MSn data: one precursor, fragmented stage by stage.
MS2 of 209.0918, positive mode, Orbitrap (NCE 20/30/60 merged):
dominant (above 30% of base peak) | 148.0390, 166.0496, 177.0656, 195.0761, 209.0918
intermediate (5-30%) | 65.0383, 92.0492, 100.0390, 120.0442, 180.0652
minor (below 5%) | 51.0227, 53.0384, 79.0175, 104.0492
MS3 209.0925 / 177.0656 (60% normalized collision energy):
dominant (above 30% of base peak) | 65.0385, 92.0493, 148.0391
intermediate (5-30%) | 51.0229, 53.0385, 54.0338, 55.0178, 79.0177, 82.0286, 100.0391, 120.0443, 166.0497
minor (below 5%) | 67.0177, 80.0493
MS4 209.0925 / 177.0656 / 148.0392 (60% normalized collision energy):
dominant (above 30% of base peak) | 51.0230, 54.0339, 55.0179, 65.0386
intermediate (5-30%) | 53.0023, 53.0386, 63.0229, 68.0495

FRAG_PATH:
C10H13N2O3+, minus CH4O gives C9H9N2O2+, minus CH3N gives C8H6NO2+
Which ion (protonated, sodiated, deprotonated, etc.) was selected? [M+H]+
Which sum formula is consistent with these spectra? C10H12N2O3
Structure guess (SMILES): COC(=O)c1c[nH]c2c(c1=O)CNCC2
